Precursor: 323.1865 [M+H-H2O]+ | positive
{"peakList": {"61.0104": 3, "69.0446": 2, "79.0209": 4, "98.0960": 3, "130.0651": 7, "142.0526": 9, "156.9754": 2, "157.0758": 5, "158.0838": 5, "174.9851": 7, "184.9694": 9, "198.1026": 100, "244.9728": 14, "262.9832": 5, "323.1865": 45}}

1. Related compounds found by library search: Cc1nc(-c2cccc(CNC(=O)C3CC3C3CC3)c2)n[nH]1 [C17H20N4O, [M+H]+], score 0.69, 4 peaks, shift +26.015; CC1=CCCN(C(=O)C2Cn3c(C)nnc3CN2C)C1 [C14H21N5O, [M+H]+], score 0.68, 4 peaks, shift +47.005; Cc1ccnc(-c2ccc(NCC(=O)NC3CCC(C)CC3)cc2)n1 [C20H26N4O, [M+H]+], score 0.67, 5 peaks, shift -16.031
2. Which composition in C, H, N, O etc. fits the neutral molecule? C19H24N4O2
3. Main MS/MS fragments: 198.1026 C12H12N3+, 157.0758 C10H9N2+, 142.0526 C9H6N2+
4. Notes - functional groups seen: amide; benzene ring; pyrazole
5. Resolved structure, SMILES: c1(-n2nc(NC(=O)C3(NC(C)=O)CCCCC3)cc2C)ccccc1
6. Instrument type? Orbitrap ID-X
7. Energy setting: NCE 20/45/60 merged
